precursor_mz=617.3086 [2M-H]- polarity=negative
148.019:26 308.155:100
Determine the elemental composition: C17H19N5O. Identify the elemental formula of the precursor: C34H37N10O2-. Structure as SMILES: Cc1nc(O)c2c(n1)CN(c1nc(C3CC3)nc3c1CCC3)C2. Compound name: 6-{2-cyclopropyl-5H,6H,7H-cyclopenta[d]pyrimidin-4-yl}-2-methyl-5H,6H,7H-pyrrolo[3,4-d]pyrimidin-4-ol. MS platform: Bruker timsTOF Pro 2. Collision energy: 60 eV. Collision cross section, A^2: 245.7.
